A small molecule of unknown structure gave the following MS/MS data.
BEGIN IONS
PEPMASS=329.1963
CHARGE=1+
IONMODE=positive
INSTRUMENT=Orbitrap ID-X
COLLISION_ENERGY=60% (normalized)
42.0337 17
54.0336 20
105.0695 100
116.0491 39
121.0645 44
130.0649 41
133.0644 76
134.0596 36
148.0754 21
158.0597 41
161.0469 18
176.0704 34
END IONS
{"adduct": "[M+H]+", "formula": "C18H24N4O2", "smiles": "CCCOc1ccc2c(c1)CCN(C(=O)Cc1cn(CC)nn1)C2"}
